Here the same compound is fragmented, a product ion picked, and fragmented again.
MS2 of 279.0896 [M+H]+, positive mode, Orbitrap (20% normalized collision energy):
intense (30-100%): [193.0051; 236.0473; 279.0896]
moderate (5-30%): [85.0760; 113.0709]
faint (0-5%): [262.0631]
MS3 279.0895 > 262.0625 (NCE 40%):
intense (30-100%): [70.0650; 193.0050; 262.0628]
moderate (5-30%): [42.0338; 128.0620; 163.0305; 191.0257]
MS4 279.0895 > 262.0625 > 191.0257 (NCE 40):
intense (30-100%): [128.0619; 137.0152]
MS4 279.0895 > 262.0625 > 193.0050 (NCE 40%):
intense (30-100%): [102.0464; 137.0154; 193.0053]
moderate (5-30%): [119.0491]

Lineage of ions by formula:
C14H16ClN2O2+ -(H3N)-> C14H13ClNO2+ -(C4H7N)-> C10H6ClO2+
Molecular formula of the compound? C14H15ClN2O2
Output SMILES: c1ccc(Cl)c2oc(C(=O)N3CCNCC3)c(C)c12
